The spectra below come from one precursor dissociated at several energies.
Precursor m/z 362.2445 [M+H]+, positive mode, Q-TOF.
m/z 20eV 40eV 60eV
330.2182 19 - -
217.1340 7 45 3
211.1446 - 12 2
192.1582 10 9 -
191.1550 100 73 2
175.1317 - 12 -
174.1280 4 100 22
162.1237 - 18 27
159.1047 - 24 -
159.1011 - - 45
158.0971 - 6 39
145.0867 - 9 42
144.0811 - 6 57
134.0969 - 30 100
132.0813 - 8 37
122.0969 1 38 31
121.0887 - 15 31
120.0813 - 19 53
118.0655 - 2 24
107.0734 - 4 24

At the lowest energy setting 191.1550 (C12H19N2+) is the base peak; at the highest, 134.0969 (C9H12N+) is.
1. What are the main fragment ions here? 330.2182 C19H28N3O2+; 217.1340 C13H17N2O+; 211.1446 C11H19N2O2+; 191.1550 C12H19N2+; 174.1280 C12H16N+; 159.1047 C11H13N+; 158.0971 C11H12N+; 144.0811 C10H10N+
2. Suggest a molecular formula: C20H31N3O3
3. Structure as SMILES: CCC1CN(C)c2ccccc2CN1C(=O)NCC1(OC)CCOCC1
